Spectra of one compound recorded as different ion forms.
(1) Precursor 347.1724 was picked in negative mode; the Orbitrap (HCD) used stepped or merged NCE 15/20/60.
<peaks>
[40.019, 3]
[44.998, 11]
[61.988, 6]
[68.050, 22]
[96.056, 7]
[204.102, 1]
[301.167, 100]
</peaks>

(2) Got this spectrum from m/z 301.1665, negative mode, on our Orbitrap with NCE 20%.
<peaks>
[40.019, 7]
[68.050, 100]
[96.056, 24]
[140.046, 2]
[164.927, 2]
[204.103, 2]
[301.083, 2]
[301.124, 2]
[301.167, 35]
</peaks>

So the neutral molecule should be 302.1742 from 347.1724 as [M+HCOO]-, 302.1738 from 301.1665 as [M-H]-.
1. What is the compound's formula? C16H22N4O2
2. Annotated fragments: from the [M-H]- precursor, 96.056 C4H6N3-; 40.019 C2H2N-
3. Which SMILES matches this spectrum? CCn1nncc1C(=O)NC(C)c1ccc(OC(C)C)cc1
4. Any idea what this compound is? 1-ethyl-N-{1-[4-(propan-2-yloxy)phenyl]ethyl}-1H-1,2,3-triazole-5-carboxamide
